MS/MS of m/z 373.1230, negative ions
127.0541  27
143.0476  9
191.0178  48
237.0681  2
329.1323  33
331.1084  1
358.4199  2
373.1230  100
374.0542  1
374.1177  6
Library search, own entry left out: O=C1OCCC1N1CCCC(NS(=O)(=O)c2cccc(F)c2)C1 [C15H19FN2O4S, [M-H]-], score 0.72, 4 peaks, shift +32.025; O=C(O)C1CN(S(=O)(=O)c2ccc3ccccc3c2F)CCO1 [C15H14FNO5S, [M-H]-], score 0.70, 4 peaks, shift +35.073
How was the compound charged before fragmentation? [M-H]-
Write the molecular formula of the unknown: C19H22N2O4S
Product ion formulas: 329.1323 C18H21N2O2S-; 191.0178 C10H7O2S-
So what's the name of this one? 2-cyclopropyl-2-[4-(naphthalene-2-sulfonyl)piperazin-1-yl]acetic acid
Give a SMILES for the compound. O=C(O)C(C1CC1)N1CCN(S(=O)(=O)c2ccc3ccccc3c2)CC1
MS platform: Bruker timsTOF Pro 2
Collision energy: stepped 20/40/60 eV
CCS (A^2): 194.7
